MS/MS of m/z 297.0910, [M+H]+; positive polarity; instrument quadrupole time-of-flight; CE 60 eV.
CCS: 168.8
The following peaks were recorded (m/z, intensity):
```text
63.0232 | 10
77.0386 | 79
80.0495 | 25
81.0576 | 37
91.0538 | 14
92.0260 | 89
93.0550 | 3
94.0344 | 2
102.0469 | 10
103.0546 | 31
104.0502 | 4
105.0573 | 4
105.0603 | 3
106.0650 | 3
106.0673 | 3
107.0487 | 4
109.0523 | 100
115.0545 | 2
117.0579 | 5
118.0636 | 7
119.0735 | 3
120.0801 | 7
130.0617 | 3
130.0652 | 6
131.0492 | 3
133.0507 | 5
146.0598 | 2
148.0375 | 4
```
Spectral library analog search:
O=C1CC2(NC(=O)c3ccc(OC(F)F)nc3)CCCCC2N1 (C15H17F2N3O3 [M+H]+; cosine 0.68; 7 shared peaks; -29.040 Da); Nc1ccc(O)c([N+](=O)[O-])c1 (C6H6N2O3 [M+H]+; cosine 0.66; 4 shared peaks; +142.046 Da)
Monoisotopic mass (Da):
296.0831
What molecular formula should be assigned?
C13H16N2O4S
What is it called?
2-ethanesulfonamido-N-[3-(prop-2-yn-1-yloxy)phenyl]acetamide
Structure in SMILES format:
C#CCOc1cccc(NC(=O)CNS(=O)(=O)CC)c1
